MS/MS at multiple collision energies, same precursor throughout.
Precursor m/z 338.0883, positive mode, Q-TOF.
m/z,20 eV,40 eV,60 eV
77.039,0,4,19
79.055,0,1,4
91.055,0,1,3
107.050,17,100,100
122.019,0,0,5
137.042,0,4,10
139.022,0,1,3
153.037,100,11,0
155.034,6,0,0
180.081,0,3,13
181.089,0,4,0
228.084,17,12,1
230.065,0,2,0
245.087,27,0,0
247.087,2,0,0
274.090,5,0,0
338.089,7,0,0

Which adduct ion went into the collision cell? [M+H]+. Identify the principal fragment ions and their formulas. 245.087 C14H15NOS+; 228.084 C14H14NS+; 180.081 C13H10N+; 153.037 C8H9OS+; 77.039 C6H5+. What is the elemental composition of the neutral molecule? C16H19NO3S2. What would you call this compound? 2-(ethanesulfonyl)-N-[(4-methanesulfinylphenyl)methyl]aniline. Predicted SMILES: CCS(=O)(=O)c1ccccc1NCc1ccc(S(C)=O)cc1.
